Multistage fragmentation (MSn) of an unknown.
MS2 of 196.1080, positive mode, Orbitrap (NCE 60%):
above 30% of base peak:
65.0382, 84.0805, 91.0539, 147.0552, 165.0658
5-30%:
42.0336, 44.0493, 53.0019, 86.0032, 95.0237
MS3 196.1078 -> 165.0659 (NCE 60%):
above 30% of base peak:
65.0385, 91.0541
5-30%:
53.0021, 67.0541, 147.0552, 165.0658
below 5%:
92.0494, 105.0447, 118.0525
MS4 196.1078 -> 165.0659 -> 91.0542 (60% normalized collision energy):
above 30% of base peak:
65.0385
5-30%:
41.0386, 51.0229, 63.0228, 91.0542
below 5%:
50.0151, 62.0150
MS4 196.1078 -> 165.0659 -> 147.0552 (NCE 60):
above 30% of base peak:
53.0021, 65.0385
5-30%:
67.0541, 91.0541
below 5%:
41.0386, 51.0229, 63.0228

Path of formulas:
C9H14N3O2+ -(CH5N)-> C8H9N2O2+ -(H2O)-> C8H7N2O+
Note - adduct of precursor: [M+H]+. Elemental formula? C9H13N3O2. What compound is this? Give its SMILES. c1c(C(=O)O)n[nH]c1C1CCCN1C. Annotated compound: 5-(1-methylpyrrolidin-2-yl)-1H-pyrazole-3-carboxylic acid.
